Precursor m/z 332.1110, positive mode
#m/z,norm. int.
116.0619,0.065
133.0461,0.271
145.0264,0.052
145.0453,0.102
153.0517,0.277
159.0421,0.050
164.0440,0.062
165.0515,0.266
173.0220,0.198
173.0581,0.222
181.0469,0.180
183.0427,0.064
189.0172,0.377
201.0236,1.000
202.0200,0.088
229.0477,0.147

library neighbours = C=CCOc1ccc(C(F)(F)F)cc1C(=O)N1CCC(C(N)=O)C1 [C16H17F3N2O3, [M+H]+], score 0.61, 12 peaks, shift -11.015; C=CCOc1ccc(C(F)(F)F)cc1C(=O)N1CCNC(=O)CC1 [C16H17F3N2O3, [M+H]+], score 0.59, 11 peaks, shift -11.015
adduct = [M+H]+
formula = C15H16F3NO4
precursor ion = C15H17F3NO4+
rdbe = 7
groups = carboxylic acid, amide, benzene ring, trifluoromethyl
smiles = C=CCOc1ccc(C(F)(F)F)cc1C(=O)N(CC)CC(=O)O
name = 2-{N-ethyl-1-[2-(prop-2-en-1-yloxy)-5-(trifluoromethyl)phenyl]formamido}acetic acid
instrument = Bruker timsTOF Pro 2
collision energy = 40 eV
ccs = 170.3
